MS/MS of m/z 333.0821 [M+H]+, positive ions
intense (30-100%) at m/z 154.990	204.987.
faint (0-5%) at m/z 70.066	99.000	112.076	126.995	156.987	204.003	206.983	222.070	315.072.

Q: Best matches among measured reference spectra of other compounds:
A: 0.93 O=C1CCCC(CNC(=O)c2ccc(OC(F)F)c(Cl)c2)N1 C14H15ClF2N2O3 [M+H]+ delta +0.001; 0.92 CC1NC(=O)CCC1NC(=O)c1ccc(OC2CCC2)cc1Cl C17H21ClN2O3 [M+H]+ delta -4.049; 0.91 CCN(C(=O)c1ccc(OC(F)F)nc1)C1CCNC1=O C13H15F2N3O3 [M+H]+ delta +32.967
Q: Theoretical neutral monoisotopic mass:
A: 332.0739
Q: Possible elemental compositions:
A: C8H21N4O4PS2 (+1.9 ppm), C14H15ClF2N2O3 (+2.7 ppm), C8H16ClF2N6O2P (+5.8 ppm), C10H16N6O3S2 (+6.9 ppm), C11H15F3O8 (+8.8 ppm); 88 CHNOPSFCl formulas within 10 ppm
Q: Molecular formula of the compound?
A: C14H15ClF2N2O3
Q: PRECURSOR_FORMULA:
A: C14H16ClF2N2O3+
Q: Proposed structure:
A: C(=O)(NC1CCNC(=O)CC1)c1ccc(OC(F)F)c(Cl)c1
Q: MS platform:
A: Bruker timsTOF Pro 2
Q: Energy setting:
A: 40 eV
Q: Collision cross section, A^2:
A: 181.3
